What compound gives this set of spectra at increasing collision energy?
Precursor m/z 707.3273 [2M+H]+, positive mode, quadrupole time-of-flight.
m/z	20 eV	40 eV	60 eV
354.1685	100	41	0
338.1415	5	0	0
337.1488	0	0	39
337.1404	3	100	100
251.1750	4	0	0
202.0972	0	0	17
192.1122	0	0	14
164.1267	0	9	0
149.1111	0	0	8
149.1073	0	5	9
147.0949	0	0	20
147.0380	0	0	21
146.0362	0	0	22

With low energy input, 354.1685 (C17H20N7O2+) is the prominent product ion; with high energy input, 337.1404 (C17H17N6O2+) is.
Q: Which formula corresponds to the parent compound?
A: C17H19N7O2
Q: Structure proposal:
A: Cn1cc(C2CCCCN2C(=O)c2ccnc3c(C(N)=O)cnn23)cn1
